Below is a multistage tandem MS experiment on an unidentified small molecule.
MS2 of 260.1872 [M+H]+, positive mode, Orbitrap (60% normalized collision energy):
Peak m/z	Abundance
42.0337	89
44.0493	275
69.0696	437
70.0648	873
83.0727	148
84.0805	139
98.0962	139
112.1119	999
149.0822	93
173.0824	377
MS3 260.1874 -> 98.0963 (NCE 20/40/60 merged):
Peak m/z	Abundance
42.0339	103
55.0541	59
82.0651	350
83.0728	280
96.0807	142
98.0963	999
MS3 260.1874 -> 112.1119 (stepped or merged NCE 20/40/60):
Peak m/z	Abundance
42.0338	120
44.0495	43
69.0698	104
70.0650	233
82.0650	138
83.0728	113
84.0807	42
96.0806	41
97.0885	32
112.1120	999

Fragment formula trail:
C14H22N5+ -(C8H10N4)-> C6H12N+
C14H22N5+ -(C7H8N4)-> C7H14N+
Formula: C14H21N5
Smiles: CC1CCN(C)CC1N(C)c1ncnc2[nH]ccc12
